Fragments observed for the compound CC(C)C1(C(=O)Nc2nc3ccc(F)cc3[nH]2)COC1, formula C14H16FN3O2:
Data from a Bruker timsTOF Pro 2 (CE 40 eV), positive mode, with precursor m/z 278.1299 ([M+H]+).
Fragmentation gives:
above 30% of base peak | 164.0623,178.0416
5-30% | 136.0437,137.0513,150.0468,152.0623
below 5% | 108.0249,110.0409,147.0361
Ion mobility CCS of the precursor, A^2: 168.1
